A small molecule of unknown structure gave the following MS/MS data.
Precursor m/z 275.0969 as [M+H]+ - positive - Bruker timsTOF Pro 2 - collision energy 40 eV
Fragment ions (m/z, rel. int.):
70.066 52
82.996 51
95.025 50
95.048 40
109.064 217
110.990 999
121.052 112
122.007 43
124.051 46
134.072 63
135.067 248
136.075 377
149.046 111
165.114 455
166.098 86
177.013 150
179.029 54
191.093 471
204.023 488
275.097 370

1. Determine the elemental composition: C13H14N4OS
2. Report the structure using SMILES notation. O=C(Nc1cncnc1N1CCCC1)c1ccsc1
